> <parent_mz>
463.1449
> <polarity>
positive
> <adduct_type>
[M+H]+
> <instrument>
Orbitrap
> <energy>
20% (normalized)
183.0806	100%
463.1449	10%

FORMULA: C21H20F6N2O3
SMILES: O=C(OC(C(F)(F)F)C(F)(F)F)N1CCN(Cc2cccc(Oc3ccccc3)c2)CC1
